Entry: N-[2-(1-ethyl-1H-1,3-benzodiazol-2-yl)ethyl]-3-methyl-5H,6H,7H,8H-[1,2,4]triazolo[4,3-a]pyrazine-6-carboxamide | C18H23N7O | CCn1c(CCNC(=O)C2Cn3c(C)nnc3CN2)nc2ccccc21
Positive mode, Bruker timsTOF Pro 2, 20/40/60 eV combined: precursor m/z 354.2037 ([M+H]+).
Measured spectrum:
- high (above 30% of base peak): 354.2053,173.1083
- mid (5-30%): 194.1047,161.1085,145.0770,137.0832,190.1349
- low (below 5%): 216.1138,132.0693,96.0565,83.0612,84.0567,182.1044,133.0766,200.1192
CCS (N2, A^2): 177.7
